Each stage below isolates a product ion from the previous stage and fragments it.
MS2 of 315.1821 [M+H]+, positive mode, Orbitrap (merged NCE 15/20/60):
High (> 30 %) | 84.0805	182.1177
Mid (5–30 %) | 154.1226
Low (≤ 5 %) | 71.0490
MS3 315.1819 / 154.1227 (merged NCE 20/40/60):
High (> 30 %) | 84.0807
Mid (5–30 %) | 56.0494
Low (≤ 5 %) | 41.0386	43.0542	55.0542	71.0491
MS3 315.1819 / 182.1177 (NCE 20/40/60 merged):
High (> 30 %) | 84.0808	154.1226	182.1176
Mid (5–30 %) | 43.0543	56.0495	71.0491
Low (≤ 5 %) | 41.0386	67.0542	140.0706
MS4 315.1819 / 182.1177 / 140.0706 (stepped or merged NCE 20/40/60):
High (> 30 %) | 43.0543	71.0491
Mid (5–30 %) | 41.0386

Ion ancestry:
C17H23N4O2+, minus C8H7N3O gives C9H16NO+
C17H23N4O2+, minus C7H7N3 gives C10H16NO2+, minus C3H6 gives C7H10NO2+
1. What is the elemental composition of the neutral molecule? C17H22N4O2
2. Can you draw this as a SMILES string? CCCC(=O)N1CCCCC1C(=O)Nc1nc2ccccc2[nH]1
